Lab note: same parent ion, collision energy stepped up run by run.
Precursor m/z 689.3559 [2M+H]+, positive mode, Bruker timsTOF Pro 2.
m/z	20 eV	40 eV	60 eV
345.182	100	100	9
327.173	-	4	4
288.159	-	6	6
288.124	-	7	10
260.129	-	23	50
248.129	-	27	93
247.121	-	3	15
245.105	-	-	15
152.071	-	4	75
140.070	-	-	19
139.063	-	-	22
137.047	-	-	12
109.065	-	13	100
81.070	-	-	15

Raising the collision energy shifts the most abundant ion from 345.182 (C19H25N2O4+) to 109.065 (C7H9O+).
1. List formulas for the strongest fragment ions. 345.182 C19H25N2O4+, 288.124 C16H18NO4+, 260.129 C15H18NO3+, 248.129 C14H18NO3+, 152.071 C8H10NO2+, 140.070 C7H10NO2+, 109.065 C7H9O+, 81.070 C6H9+
2. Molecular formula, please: C19H24N2O4
3. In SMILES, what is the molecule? C1(NC(=O)COc2cc(NC(=O)C3C4CCCC43)ccc2OC)CC1
